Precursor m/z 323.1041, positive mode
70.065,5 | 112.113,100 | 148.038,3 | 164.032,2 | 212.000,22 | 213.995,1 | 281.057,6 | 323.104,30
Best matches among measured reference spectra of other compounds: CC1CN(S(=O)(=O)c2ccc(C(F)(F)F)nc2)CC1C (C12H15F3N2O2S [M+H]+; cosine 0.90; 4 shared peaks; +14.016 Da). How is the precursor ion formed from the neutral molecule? [M+H]+. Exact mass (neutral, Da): 322.0963. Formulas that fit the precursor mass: C13H17F3N2O2S (+1.7 ppm), C12H19ClF4O3 (+2.9 ppm), C8H18ClF3N6S (+4.3 ppm), C10H19Cl2F3N4 (+9.1 ppm); 70 CHNOPSFCl formulas within 10 ppm. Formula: C13H17F3N2O2S. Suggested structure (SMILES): CC(C)N(C1CCC1)S(=O)(=O)c1ccc(C(F)(F)F)nc1. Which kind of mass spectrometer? Bruker timsTOF Pro 2. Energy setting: 20 eV. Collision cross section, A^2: 168.4.
